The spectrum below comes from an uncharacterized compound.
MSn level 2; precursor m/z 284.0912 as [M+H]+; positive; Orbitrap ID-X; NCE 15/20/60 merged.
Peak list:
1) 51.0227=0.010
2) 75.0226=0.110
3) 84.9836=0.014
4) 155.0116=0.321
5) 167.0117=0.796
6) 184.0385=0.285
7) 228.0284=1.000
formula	C11H14ClN5O2
smiles	CC(C)(C)OC(=O)NCc1nnc2ccc(Cl)nn12
